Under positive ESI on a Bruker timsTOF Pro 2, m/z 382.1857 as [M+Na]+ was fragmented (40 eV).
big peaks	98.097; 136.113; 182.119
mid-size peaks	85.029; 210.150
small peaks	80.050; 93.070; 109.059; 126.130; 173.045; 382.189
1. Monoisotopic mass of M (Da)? 359.1957
2. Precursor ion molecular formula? C18H25N5NaO3+
3. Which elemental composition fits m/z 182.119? C10H16NO2+
4. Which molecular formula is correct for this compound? C18H25N5O3
5. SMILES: CCOC1CC1C(=O)N1CCCCCC1c1noc(-c2cnn(C)c2)n1
6. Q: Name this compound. 1-(2-ethoxycyclopropanecarbonyl)-2-[5-(1-methyl-1H-pyrazol-4-yl)-1,2,4-oxadiazol-3-yl]azepane
